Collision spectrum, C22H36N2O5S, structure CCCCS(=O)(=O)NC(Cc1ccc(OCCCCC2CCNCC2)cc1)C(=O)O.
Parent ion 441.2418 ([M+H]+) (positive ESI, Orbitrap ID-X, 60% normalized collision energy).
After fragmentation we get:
56.0493	22	C3H6N+
84.0805	27	C5H10N+
98.0962	40	C6H12N+
112.1118	19	C7H14N+
126.1275	29	C8H16N+
138.1275	19	C9H16N+
140.1432	100	C9H18N+
276.1961	52	C17H26NO2+
